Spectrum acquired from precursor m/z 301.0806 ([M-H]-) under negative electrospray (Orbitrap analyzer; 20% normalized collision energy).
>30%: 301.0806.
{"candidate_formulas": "C13H13F3N2O3 (+0.2 ppm), C11H24ClO3PS (+2.1 ppm), C8H14ClF3N6O (+3.0 ppm); 27 CHNOPSFCl formulas within 5 ppm", "formula": "C13H13F3N2O3", "precursor_ion": "C13H12F3N2O3-", "groups": "amide, lactam, benzene ring, aryl fluoride", "smiles": "O=C1CCCC(C(=O)Nc2ccc(OC(F)F)c(F)c2)N1"}
